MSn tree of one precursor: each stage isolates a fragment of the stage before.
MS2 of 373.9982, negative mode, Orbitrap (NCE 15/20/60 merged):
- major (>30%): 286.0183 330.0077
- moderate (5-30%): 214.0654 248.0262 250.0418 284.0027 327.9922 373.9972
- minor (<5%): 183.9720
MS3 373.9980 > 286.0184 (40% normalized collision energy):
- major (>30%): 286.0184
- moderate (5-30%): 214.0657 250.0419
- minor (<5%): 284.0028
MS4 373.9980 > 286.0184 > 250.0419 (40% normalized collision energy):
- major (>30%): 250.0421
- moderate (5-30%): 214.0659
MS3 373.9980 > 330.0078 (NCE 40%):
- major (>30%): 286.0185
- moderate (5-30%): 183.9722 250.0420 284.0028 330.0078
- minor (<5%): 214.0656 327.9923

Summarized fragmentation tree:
C18H10Cl2NO4- -(C2O4)-> C16H10Cl2N- -(ClH)-> C16H9ClN-
C18H10Cl2NO4- -(CO2)-> C17H10Cl2NO2-
Ionized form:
[M-H]-
What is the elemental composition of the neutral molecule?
C18H11Cl2NO4
Putative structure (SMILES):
O=C(O)C(=Cc1c(C(=O)O)[nH]c2cc(Cl)cc(Cl)c12)c1ccccc1
